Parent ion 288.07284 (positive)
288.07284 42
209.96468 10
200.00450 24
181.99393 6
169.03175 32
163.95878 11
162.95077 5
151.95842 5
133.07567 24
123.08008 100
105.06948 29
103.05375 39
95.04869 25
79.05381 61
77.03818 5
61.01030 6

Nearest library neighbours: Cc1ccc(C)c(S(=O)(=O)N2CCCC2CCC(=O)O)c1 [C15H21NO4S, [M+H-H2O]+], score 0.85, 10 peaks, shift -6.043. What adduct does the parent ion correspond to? [M+H]+. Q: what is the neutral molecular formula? C12H17NO3S2. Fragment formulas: 169.03175 C8H9O2S+, 163.95878 C4H4O3S2+, 105.06948 C8H9+, 103.05375 C8H7+, 79.05381 C6H7+. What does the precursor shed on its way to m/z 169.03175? C4H9NOS. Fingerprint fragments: 77.03818 = phenyl. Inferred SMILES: CCc1cccc(S(=O)(=O)N=S2(=O)CCCC2)c1. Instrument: Orbitrap ID-X. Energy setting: merged NCE 20/30/60.
